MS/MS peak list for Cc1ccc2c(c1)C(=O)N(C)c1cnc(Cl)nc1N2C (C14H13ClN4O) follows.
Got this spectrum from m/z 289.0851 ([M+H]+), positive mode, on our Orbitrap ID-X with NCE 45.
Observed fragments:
-----
> 155.0601 [5]
> 169.0759 [4]
> 176.0705 [5]
> 185.0709 [7]
> 196.0273 [4]
> 196.0868 [18]
> 212.0820 [4]
> 214.0973 [41]
> 226.0974 [14]
> 228.1129 [5]
> 232.0636 [100]
> 246.0427 [6]
> 248.0582 [8]
> 253.1082 [29]
> 260.0583 [37]
> 261.0659 [12]
> 262.0739 [11]
> 274.0616 [35]
> 289.0850 [51]
-----
